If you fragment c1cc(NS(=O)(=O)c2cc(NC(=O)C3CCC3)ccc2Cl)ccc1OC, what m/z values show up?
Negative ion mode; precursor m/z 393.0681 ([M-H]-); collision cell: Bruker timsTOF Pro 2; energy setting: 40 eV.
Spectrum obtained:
strong (>30%): 207.046 208.054 272.016
medium (5-30%): 250.074 342.068 378.046
weak (<5%): 106.030 169.990 180.023 314.083
CCS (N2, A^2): 188.6
